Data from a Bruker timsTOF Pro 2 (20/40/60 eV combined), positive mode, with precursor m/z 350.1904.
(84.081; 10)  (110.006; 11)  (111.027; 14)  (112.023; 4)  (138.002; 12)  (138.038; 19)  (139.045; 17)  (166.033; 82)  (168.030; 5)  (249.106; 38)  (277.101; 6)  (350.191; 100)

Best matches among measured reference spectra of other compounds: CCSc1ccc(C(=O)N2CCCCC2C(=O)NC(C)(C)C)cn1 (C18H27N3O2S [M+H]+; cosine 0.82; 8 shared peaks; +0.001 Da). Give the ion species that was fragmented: [M+H]+. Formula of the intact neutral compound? C18H27N3O2S. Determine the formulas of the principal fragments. 249.106 C13H17N2OS+; 166.033 C8H8NOS+; 139.045 C7H9NS+; 138.038 C7H8NS+; 138.002 C6H4NOS+. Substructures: amide, thioether, pyridine, piperidine. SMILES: CCSc1cc(C(=O)N2CCCCC2C(=O)NC(C)(C)C)ccn1.
